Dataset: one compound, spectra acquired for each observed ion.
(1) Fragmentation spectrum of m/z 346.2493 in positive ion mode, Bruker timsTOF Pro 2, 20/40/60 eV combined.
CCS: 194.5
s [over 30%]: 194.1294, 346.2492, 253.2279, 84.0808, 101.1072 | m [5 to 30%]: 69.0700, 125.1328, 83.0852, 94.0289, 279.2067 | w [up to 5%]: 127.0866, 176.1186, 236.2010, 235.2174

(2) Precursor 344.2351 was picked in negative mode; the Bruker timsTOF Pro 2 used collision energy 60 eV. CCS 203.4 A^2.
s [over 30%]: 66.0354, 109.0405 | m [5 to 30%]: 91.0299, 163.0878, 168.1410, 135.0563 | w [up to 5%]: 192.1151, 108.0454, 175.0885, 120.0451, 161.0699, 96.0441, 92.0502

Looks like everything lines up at 345.2420 from 346.2493 as [M+H]+; 345.2424 from 344.2351 as [M-H]- neutral.
Formula: C20H31N3O2
Fragments: from the [M+H]+ precursor, 253.2279 C15H29N2O+, 194.1294 C10H16N3O+, 101.1072 C5H13N2+, 84.0808 C5H10N+, 69.0700 C5H9+
Smiles: CC(C)C1CCC(C(=O)N2CCC(NC(=O)c3ccc[nH]3)CC2)CC1
